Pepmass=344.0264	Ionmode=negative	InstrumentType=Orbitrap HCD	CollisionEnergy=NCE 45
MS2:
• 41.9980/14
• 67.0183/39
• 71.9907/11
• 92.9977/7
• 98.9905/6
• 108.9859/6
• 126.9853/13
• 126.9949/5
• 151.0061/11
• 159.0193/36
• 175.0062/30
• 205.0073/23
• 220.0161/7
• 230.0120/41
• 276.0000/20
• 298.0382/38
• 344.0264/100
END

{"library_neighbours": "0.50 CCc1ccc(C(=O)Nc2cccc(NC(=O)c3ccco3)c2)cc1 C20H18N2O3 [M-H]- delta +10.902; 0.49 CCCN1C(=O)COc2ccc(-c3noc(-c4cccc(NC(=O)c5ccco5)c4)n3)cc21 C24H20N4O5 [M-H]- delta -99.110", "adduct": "[M-H]-", "neutral_mass": "345.0339", "formula": "C16H12ClN3O2S", "precursor_ion": "C16H11ClN3O2S-", "rdbe": "12", "groups": "amide, thioether, benzene ring, furan, pyrazole, aryl chloride", "smiles": "c1(Cl)cccc(-n2nc3c(c2NC(=O)c2ccco2)CSC3)c1"}
